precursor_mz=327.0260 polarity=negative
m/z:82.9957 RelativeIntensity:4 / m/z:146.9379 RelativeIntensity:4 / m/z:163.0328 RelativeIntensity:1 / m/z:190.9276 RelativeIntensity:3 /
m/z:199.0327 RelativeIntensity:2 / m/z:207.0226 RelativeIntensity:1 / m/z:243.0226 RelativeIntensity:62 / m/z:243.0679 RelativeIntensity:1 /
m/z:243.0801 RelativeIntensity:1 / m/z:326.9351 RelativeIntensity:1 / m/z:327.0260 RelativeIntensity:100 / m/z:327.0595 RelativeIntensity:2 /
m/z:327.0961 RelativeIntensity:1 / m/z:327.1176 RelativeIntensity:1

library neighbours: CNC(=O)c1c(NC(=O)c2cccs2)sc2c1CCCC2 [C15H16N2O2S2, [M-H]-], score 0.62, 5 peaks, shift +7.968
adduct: [M-H]-
candidate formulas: C13H10F2N2O4S (+1.0 ppm), C16H12N2O2S2 (-2.3 ppm), C10H9ClN6O5 (+3.0 ppm), C9H17F4O2PS2 (-3.3 ppm); 57 CHNOPSFCl formulas within 5 ppm
formula: C16H12N2O2S2
fragments: 243.0226 C12H7N2O2S-, 82.9957 C4H3S-
rdbe: 12
groups: amide, benzene ring, thiophene
smiles: O=C(Nc1ccccc1NC(=O)c1cccs1)c1cccs1
name: N-{2-[(2-thienylcarbonyl)amino]phenyl}-2-thiophenecarboxamide
instrument: Orbitrap ID-X
collision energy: NCE 20
